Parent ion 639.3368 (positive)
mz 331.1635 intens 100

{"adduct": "[2M+Na]+", "formula": "C16H24N2O4", "fragments": "331.1635 C16H24N2NaO4+", "rdbe": "6", "instrument": "Bruker timsTOF Pro 2", "collision_energy": "40 eV", "ccs": "235.3"}
